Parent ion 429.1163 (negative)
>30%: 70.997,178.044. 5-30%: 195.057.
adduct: [M-H]-
formula: C21H23ClN4O2S
precursor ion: C21H22ClN4O2S-
rdbe: 12
smiles: Cc1nc(-c2cnn(C)c2)sc1C(=O)NCC1(c2cccc(Cl)c2)CCOCC1
instrument: Bruker timsTOF Pro 2
collision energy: 40 eV
ccs: 211.1
